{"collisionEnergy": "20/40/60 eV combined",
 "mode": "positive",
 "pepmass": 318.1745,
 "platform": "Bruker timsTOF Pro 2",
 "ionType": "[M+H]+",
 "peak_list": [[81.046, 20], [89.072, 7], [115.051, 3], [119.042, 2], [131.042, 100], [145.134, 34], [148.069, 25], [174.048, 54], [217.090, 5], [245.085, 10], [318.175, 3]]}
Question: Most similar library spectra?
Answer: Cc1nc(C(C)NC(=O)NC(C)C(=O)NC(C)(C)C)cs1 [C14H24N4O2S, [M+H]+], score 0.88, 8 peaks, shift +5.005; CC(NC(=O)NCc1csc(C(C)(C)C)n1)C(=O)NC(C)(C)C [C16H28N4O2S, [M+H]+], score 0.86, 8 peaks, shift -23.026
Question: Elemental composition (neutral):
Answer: C13H21F2N5O2
Question: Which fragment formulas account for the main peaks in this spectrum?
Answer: 245.085 C9H11F2N4O2+, 174.048 C6H6F2N3O+, 148.069 C5H8F2N3+, 145.134 C7H17N2O+, 131.042 C5H5F2N2+
Question: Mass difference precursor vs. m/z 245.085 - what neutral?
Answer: C4H11N
Question: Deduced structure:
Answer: CC(NC(=O)NCc1nccn1C(F)F)C(=O)NC(C)(C)C
Question: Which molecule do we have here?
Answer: N-tert-butyl-2-[({[1-(difluoromethyl)-1H-imidazol-2-yl]methyl}carbamoyl)amino]propanamide
